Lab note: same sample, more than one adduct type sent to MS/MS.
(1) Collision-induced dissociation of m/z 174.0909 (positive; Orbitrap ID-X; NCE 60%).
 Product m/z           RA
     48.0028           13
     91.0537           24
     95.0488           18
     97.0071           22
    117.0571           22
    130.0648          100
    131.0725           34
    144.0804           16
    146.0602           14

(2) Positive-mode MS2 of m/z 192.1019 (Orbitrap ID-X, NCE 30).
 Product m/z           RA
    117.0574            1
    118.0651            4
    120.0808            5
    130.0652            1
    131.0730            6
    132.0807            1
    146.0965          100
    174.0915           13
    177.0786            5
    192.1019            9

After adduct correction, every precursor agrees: 191.0942 from 174.0909 as [M+H-H2O]+; 191.0946 from 192.1019 as [M+H]+.
FORMULA: C11H13NO2
FRAGMENTS: from the [M+H]+ precursor, 177.0786 C10H11NO2+, 174.0915 C11H12NO+, 146.0965 C10H12N+, 131.0730 C9H9N+, 120.0808 C8H10N+
SMILES: CN1CC(C(=O)O)Cc2ccccc21
